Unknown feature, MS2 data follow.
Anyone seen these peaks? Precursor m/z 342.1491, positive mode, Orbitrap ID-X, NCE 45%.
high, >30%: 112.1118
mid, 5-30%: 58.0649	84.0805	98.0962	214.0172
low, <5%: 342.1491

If [M+H]+ is correct, the neutral compound is 342.1491 - 1.0073 = 341.1418 Da.
Entry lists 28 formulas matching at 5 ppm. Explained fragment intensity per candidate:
C16H19N7S -1.3 ppm, 100%
C15H23N3O4S +2.6 ppm, 100%
C18H20ClN5 +3.2 ppm, 100%
On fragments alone C15H23N3O4S and C16H19N7S are a draw. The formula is C15H23N3O4S (+2.6 ppm, RDBE 6).
Peak-by-peak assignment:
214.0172 C8H8NO4S+, loss of C7H16N2
112.1118 C7H14N+, loss of C8H10N2O4S
98.0962 C6H12N+, loss of C9H12N2O4S
84.0805 C5H10N+, loss of C10H14N2O4S
58.0649 C3H8N+, loss of C12H16N2O4S
Our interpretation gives Levosulpiride (C15H23N3O4S): C1(CNC(=O)c2cc(S(N)(=O)=O)ccc2OC)CCCN1CC
Can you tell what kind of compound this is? Benzene and substituted derivatives / Benzenesulfonamides
